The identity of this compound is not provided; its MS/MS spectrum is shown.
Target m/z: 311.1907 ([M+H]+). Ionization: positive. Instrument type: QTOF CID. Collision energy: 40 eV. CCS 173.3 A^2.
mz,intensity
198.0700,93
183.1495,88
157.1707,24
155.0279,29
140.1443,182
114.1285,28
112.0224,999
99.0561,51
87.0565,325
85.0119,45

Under [M+H]+, neutral M equals 311.1907 - 1.0073 = 310.1834 Da.
10 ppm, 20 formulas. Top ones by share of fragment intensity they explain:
C15H26N4OS +2.2 ppm, 98%
C13H28FN2O3P +4.1 ppm, 44%
C12H24F2N4O3 +5.7 ppm, 44%
C8H23FN10S +7.2 ppm, 65%
Flag: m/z 87.0565 has no C8H23FN10S-derived formula; C15H26N4OS gives C3H7N2O+.
Formula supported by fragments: C15H26N4OS, +2.2 ppm, RDBE 5.
Fragment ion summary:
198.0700 C8H12N3OS+, loss of C7H15N
183.1495 C10H19N2O+, loss of C5H8N2S
140.1443 C9H18N+, loss of C6H9N3OS
112.0224 C5H6NS+, loss of C10H21N3O
87.0565 C3H7N2O+, loss of C12H20N2S
Verdict: 1-[2-(2-ethylpiperidin-1-yl)ethyl]-3-[(4-methyl-1,3-thiazol-5-yl)methyl]urea, formula C15H26N4OS, SMILES CCC1CCCCN1CCNC(=O)NCc1scnc1C.
